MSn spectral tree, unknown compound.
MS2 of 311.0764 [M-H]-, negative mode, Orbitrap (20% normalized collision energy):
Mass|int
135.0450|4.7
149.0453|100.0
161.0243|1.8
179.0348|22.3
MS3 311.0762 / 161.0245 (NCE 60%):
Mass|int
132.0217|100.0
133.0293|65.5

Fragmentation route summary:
C14H15O8-, minus C5H10O5 gives C9H5O3-
So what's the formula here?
C14H16O8
Into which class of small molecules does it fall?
Phenylpropanoids and polyketides > Cinnamic acids and derivatives > Hydroxycinnamic acids and derivatives
Best-matching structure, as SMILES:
CC(O)(C(=O)O)C(O)COC(=O)C=Cc1ccc(O)c(O)c1
Which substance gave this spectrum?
4-[(E)-3-(3,4-dihydroxyphenyl)prop-2-enoyl]oxy-2,3-dihydroxy-2-methylbutanoic acid
